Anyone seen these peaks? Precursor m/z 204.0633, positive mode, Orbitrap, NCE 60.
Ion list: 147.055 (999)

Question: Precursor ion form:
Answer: [M+Na]+
Question: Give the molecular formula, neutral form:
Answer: C9H11NO3
Question: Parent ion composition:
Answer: C9H11NNaO3+
